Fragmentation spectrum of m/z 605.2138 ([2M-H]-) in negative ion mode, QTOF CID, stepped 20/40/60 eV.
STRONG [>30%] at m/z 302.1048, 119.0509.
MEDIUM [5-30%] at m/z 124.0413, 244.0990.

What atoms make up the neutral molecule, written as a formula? C16H17NO5. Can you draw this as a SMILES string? Cc1cc(C(=O)NC(C)c2ccc(OCC(=O)O)cc2)co1.
